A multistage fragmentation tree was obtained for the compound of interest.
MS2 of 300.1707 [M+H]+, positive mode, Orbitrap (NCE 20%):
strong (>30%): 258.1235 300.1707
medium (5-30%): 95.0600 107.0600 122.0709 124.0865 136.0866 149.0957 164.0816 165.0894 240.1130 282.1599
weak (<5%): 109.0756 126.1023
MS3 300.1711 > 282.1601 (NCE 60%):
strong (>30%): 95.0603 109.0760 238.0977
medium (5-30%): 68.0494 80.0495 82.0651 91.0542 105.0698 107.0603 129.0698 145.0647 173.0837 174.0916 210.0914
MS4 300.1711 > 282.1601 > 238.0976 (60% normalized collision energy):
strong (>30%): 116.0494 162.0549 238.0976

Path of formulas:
C17H22N3O2+ -(H2O)-> C17H20N3O+ -(C3H8)-> C14H12N3O+
formula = C17H21N3O2
smiles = CC(C)c1ccccc1OCC(=O)N1CCc2[nH]ncc2C1
